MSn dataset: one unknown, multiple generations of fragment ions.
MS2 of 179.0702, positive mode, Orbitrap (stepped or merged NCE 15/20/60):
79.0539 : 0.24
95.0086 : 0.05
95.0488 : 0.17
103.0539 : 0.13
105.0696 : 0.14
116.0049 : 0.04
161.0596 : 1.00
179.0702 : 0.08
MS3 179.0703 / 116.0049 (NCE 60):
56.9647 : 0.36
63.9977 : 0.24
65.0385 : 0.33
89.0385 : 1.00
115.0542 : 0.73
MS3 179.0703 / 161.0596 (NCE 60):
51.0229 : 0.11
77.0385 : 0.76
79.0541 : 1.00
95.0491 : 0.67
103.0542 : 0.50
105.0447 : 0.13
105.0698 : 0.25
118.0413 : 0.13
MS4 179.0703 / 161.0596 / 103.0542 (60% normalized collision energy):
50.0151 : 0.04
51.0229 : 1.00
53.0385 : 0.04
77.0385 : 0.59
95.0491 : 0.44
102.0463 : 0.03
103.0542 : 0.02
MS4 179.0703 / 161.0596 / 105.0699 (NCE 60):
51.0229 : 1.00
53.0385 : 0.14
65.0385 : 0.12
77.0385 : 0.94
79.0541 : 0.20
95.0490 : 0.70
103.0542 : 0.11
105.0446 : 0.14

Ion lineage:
C10H11O3+, minus H2O gives C10H9O2+, minus C2H2O2 gives C8H7+
C10H11O3+, minus H2O gives C10H9O2+, minus C2O2 gives C8H9+
- Which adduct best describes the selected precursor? [M+H]+
- Formula: C10H10O3
- Resolved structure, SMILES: O=C(O)c1cc(C)cc2c1OCC2
